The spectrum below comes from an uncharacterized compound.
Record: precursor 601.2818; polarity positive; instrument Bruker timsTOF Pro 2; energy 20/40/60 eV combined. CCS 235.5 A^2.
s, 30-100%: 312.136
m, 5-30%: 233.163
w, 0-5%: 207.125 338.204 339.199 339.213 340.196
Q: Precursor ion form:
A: [2M+Na]+
Q: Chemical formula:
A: C12H23N3O3S
Q: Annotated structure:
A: NS(=O)(=O)N1CCC(C(=O)N2CCCCCC2)CC1
